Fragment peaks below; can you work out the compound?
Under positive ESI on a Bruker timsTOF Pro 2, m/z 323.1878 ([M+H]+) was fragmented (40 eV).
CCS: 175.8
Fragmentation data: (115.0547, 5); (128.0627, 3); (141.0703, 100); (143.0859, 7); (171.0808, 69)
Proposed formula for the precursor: C19H23N4O+. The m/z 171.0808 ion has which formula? C12H11O+. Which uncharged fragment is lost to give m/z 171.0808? C7H12N4. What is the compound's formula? C19H22N4O. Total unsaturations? 11. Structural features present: methoxy; tertiary amine; benzene ring; piperidine. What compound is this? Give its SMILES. COc1ccc2ccccc2c1CN1CCCC(c2nnc[nH]2)C1.
